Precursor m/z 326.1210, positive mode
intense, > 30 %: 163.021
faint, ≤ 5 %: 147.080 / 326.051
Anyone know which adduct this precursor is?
[M+H]+
Formulas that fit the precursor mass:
C13H18F3NO5 (0.0 ppm), C19H19NO2S (+0.2 ppm), C13H25Cl2N3S (-2.8 ppm), C13H22Cl2FN3O (+4.1 ppm), C9H20N5O6P (-4.3 ppm); 26 CHNOPSFCl formulas within 5 ppm
What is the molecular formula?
C19H19NO2S
Fragment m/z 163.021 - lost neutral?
C10H13NO
Proposed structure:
O=C(CCCc1ccccc1)NCc1ccc(-c2ccsc2)o1
Instrument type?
Orbitrap ID-X
Energy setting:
15% (normalized)
